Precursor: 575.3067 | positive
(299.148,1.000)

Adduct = [2M+Na]+
Formula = C14H20N4O2
Precursor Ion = C28H40N8NaO4+
Instrument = Bruker timsTOF Pro 2
Collision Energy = 20/40/60 eV combined
Ccs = 238.4
